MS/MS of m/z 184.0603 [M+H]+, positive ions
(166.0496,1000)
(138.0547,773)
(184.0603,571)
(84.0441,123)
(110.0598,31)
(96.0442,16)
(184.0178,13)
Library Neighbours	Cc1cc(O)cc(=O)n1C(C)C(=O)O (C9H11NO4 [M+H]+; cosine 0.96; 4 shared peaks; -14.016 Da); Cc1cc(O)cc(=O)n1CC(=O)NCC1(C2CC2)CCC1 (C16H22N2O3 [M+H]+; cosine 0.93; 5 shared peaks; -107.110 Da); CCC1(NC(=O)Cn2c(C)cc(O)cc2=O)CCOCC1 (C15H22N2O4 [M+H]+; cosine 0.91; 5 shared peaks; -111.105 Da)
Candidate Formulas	C6H11F2NOS (+0.4 ppm), C8H9NO4 (-0.7 ppm)
Formula	C8H9NO4
Smiles	Cc1cc(O)cc(=O)n1CC(=O)O
Instrument	Orbitrap ID-X
Collision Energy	NCE 20%
